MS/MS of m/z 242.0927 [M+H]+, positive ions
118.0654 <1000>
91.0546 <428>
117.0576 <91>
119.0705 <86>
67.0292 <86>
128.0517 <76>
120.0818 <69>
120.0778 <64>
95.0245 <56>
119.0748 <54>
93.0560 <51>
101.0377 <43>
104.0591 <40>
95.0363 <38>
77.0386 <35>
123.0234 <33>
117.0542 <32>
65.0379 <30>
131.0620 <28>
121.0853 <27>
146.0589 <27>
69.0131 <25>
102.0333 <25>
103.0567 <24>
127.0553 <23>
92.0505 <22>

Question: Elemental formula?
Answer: C13H11N3O2
Question: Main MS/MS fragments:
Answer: 128.0517 C9H6N+, 118.0654 C8H8N+, 117.0576 C8H7N+, 91.0546 C7H7+, 67.0292 C3H3N2+
Question: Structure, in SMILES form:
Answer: O=C(c1ccc(=O)[nH]n1)N1CCc2ccccc21
Question: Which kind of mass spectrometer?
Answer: Bruker timsTOF Pro 2
Question: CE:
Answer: 60 eV
Question: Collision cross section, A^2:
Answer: 152.3
